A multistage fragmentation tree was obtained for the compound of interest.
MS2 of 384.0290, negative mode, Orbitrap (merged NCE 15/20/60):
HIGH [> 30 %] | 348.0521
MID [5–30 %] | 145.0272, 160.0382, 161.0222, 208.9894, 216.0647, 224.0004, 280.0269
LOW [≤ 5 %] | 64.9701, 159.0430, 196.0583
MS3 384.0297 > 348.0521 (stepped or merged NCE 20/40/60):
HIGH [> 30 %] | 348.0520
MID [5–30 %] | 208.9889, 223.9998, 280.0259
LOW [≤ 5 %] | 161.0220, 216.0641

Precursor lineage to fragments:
C14H14ClF3NO4S- -(ClH)-> C14H13F3NO4S-
Q: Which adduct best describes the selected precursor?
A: [M+Cl]-
Q: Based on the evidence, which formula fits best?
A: C14H14F3NO4S
Q: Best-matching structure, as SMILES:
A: CC(O)(CNS(=O)(=O)c1ccc(C(F)(F)F)cc1)c1ccco1
